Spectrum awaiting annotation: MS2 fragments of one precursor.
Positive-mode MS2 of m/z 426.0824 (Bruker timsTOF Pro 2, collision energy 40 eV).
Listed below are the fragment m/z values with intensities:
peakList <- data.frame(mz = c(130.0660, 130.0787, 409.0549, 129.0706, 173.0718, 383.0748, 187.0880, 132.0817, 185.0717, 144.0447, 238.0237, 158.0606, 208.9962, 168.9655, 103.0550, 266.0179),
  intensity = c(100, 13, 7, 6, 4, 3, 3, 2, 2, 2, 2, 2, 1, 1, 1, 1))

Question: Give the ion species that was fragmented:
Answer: [M+H]+
Question: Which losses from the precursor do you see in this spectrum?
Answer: H3N (ammonia) to 409.0549
Question: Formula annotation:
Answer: C21H20BrN3O2
Question: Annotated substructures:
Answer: amide, benzene ring, indole, pyrrolidine, aryl bromide
Question: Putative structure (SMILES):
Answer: NC(=O)c1cn(CC(=O)N2CCCC2c2ccccc2Br)c2ccccc12
Question: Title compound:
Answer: 1-{2-[2-(2-bromophenyl)pyrrolidin-1-yl]-2-oxoethyl}-1H-indole-3-carboxamide
